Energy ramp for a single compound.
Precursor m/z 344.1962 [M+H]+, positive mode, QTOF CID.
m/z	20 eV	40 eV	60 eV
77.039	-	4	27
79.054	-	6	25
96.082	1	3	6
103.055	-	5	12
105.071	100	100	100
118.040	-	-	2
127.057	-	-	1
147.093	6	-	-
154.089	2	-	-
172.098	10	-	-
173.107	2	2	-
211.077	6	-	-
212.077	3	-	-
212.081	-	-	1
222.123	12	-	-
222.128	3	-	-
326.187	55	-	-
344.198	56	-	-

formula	C19H25N3O3
name	rac-N-[(1R,2R)-2-hydroxy-4-[(1H-pyrazol-1-yl)methyl]cyclopentyl]-2-[(3-methylphenyl)methoxy]acetamide
smiles	Cc1cccc(COCC(=O)NC2CC(Cn3cccn3)CC2O)c1
